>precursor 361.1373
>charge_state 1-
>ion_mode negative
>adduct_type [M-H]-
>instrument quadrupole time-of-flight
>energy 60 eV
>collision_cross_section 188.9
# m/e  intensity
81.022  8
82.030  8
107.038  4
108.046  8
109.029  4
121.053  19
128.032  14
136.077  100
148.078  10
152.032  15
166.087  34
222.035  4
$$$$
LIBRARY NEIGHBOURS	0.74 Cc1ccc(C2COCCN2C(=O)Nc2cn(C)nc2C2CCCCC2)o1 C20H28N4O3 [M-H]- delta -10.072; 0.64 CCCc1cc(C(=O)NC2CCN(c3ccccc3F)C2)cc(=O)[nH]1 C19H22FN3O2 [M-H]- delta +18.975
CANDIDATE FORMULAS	C19H20F2N2O3 (+1.0 ppm), C16H27ClF4S (-3.4 ppm), C13H22F4N2O5 (-5.3 ppm), C10H28ClN6O2PS (+7.0 ppm); 89 CHNOPSFCl formulas within 10 ppm
FORMULA	C19H20F2N2O3
PRECURSOR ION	C19H19F2N2O3-
FRAGMENTS	166.087 C9H12NO2-, 152.032 C8H4F2N-, 136.077 C8H10NO-, 128.032 C6H4F2N-, 121.053 C7H7NO-
SMILES	C1C(C(=O)NC(C#C)C2CCOCC2)CC(=O)N1c1ccc(F)c(F)c1
